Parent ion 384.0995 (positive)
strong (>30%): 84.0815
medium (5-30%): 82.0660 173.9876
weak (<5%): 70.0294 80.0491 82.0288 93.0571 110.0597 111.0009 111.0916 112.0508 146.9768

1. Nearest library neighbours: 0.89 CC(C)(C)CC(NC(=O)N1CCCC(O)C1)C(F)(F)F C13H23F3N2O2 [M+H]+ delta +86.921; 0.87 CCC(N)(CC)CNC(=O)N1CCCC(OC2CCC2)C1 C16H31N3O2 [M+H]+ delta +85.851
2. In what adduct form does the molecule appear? [M+H]+
3. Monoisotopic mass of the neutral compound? 383.0916
4. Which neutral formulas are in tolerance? C16H19Cl2N5O2 (+1.7 ppm), C13H18N7O3PS (-1.9 ppm), C14H14F5N3O4 (+4.6 ppm), C20H13N7S (-8.1 ppm); 154 CHNOPSFCl formulas within 10 ppm
5. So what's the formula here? C16H19Cl2N5O2
6. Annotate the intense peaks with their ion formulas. 173.9876 C7H6Cl2N+, 146.9768 C6H5Cl2+, 84.0815 C5H10N+, 82.0660 C5H8N+
7. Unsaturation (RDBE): 9
8. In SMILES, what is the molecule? Cc1cc(Cl)c(NC(=O)N2CCCC(n3cc(CO)nn3)C2)cc1Cl
9. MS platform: Bruker timsTOF Pro 2
10. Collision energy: 60 eV
11. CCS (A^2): 187.5
